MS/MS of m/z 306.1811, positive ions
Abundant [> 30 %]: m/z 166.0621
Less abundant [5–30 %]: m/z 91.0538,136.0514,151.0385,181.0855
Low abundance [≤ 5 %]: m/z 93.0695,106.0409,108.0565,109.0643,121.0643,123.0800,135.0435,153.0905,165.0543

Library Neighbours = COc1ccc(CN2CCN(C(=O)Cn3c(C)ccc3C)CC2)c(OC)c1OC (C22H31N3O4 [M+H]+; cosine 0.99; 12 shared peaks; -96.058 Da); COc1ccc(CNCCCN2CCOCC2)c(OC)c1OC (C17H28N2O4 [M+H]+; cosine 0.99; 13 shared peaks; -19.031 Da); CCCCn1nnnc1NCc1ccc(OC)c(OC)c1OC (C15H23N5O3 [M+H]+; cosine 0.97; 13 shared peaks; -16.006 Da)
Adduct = [M+H]+
Candidate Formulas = C14H25F2N3S (+0.3 ppm), C16H23N3O3 (-0.4 ppm), C9H23N9OS (-2.6 ppm), C13H24FN3O4 (-4.1 ppm), C9H20FN9O2 (+4.7 ppm); 8 CHNOPSFCl formulas within 5 ppm
Formula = C16H23N3O3
Precursor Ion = C16H24N3O3+
Fragments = 181.0855 C10H13O3+; 165.0543 C9H9O3+; 151.0385 C8H7O3+; 123.0800 C8H11O+; 91.0538 C7H7+
Smiles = COc1ccc(CNCCCn2ccnc2)c(OC)c1OC
Instrument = Orbitrap ID-X
Collision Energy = NCE 60
